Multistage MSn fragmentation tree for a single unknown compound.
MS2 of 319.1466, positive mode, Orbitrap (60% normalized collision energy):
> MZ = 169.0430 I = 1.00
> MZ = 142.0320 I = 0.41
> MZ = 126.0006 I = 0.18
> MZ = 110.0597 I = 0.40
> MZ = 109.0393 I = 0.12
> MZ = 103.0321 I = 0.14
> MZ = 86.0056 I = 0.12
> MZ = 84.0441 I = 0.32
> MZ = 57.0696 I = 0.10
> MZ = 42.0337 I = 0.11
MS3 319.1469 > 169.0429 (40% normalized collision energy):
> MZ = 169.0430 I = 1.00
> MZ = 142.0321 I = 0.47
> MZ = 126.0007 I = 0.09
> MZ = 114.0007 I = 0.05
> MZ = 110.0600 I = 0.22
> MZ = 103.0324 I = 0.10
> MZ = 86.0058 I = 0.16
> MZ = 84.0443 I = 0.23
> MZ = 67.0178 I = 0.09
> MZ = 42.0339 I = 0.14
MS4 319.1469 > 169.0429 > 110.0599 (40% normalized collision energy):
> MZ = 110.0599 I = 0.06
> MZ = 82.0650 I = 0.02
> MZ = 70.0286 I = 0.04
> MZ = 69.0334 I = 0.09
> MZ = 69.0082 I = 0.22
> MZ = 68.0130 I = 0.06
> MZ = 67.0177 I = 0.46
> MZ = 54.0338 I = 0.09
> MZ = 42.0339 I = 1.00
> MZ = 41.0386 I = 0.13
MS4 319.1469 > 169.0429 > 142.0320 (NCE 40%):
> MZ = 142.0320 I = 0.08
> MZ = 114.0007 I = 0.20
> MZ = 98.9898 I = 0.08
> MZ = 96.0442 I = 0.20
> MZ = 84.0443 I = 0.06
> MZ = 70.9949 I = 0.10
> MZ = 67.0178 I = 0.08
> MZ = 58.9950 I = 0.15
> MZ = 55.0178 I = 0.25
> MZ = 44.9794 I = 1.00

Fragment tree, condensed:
C17H23N2O2S+ -(C10H14O)-> C7H9N2OS+ -(CHNS)-> C6H8NO+
C17H23N2O2S+ -(C10H14O)-> C7H9N2OS+ -(CHN)-> C6H8NOS+
Q: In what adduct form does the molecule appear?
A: [M+H]+
Q: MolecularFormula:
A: C17H22N2O2S
Q: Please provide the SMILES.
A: Cc1cc(=O)nc(SCCOc2ccc(C(C)(C)C)cc2)[nH]1
